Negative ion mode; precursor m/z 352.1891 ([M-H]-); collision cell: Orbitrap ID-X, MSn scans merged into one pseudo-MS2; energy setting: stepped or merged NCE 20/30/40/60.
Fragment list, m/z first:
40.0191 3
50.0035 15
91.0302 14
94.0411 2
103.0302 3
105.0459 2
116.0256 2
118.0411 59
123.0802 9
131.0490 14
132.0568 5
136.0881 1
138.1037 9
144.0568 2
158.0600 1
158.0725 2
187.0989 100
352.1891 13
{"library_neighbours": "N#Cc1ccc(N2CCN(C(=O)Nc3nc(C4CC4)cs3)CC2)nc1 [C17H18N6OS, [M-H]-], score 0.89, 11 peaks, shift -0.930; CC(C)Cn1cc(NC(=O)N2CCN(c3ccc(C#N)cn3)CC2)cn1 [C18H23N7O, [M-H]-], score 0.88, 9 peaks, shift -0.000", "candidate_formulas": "C18H23N7O (-0.1 ppm), C23H25F2N (+2.5 ppm), C17H27N3O5 (+3.7 ppm); 19 CHNOPSFCl formulas within 5 ppm", "formula": "C18H23N7O", "fragments": "187.0989 C10H11N4-, 118.0411 C6H4N3-, 50.0035 C3N-", "smiles": "CCCc1cc(NC(=O)N2CCN(c3ccc(C#N)cn3)CC2)n(C)n1"}
